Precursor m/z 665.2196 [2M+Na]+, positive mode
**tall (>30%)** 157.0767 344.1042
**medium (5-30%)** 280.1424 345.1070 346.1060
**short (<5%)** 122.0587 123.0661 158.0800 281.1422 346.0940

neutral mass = 321.1147
formula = C15H19N3O3S
precursor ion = C30H38N6NaO6S2+
smiles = CC(C(=O)N(C)C)S(=O)(=O)Cc1ccc(-n2cccn2)cc1
instrument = Bruker timsTOF Pro 2
collision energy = 40 eV
ccs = 253.9
